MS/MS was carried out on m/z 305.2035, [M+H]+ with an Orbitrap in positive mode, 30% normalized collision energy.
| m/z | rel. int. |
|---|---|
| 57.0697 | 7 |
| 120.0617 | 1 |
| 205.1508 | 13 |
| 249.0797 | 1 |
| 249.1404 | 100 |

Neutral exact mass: 304.1962
Formula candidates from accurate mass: C15H26F2N2O2 (0.0 ppm), C20H29Cl (+1.5 ppm), C16H30FO2P (-1.7 ppm), C18H28N2S (-3.6 ppm), C18H25FN2O (+3.7 ppm); 7 CHNOPSFCl formulas within 5 ppm
Proposed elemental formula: C15H26F2N2O2
Fragmentation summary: 249.1404 C11H19F2N2O2+; 205.1508 C10H19F2N2+; 57.0697 C4H9+
List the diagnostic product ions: 57.0697 = butyl cation
Degree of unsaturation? 3
Which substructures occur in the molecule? tertiary amine; carbamate; piperidine
Connectivity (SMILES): CC(C)(C)OC(=O)N1CCC(N2CCCCC2)C(F)(F)C1
